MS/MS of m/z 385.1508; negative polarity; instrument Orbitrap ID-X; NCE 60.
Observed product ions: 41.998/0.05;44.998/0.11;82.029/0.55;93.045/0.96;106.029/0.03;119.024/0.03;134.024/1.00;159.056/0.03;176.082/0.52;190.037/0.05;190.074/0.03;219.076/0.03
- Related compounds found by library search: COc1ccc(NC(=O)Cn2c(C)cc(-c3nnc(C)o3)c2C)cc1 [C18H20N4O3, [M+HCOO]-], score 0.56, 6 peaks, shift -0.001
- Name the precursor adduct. [M+HCOO]-
- Formulas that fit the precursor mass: C13H21ClN8O (-0.3 ppm), C12H21N8O2P (+0.3 ppm), C18H28O2S2 (-1.4 ppm), C18H23ClF2N2 (+2.4 ppm), C18H20N4O3 (-2.8 ppm); 26 CHNOPSFCl formulas within 5 ppm
- Neutral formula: C18H20N4O3
- Give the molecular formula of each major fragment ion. 134.024 C7H4NO2-; 93.045 C5H5N2-; 82.029 C4H4NO-
- Which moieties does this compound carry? lactam, urea, benzene ring, pyridine, piperazine
- Proposed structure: CCOc1ccc(NC(=O)N2CCN(c3cccnc3)C(=O)C2)cc1
